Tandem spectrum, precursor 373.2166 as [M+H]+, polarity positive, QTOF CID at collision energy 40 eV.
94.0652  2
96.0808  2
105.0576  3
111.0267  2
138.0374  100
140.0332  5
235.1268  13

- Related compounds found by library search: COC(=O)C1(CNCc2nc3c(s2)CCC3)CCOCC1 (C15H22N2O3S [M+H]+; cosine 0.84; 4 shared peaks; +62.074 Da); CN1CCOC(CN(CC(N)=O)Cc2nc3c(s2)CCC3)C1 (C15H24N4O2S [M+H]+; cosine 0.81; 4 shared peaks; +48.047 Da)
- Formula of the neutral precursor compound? C19H28N6S
- Formula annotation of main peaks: 235.1268 C13H19N2S+; 138.0374 C7H8NS+
- What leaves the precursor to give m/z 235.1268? C6H10N4
- Write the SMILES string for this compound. CN(Cc1nccc(N)n1)C1CCCN(Cc2cnc(C3CC3)s2)CC1
